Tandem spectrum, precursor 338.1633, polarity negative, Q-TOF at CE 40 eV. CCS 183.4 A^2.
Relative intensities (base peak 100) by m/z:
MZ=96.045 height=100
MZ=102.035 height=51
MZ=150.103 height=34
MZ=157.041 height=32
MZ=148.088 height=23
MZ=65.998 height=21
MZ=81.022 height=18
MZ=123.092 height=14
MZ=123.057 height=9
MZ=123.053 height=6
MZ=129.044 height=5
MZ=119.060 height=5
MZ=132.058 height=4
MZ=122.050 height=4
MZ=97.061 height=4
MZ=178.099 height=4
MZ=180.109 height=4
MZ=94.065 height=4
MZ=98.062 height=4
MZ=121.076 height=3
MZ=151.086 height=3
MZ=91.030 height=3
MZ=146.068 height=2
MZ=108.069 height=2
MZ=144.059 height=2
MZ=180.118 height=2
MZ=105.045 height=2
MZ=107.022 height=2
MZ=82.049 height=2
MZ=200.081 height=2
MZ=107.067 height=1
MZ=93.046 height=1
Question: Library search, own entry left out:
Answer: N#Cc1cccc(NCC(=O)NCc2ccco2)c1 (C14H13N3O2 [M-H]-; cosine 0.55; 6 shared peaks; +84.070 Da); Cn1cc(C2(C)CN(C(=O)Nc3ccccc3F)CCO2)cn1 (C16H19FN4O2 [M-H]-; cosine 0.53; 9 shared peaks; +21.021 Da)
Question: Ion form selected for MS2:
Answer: [M-H]-
Question: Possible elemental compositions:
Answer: C9H23FN9O2P (+2.8 ppm), C18H21N5O2 (+3.1 ppm), C15H22F5N3 (-8.3 ppm); 31 CHNOPSFCl formulas within 10 ppm
Question: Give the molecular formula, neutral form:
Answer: C18H21N5O2
Question: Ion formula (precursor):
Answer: C18H20N5O2-
Question: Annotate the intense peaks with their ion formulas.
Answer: 150.103 C8H12N3-; 102.035 C7H4N-; 96.045 C5H6NO-
Question: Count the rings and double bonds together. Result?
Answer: 11
Question: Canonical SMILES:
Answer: c1c(C#N)cccc1CNC(=O)N1CCOC(C)(c2cnn(C)c2)C1
Question: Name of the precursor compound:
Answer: N-[(3-cyanophenyl)methyl]-2-methyl-2-(1-methyl-1H-pyrazol-4-yl)morpholine-4-carboxamide
